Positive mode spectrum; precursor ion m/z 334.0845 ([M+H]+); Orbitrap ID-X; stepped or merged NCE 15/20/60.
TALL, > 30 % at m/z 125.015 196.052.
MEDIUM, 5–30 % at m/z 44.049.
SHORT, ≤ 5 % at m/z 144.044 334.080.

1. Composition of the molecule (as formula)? C17H16ClNO4
2. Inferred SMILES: c1cc(Cl)ccc1CC(=O)NCCOc1ccc2c(c1)OCO2
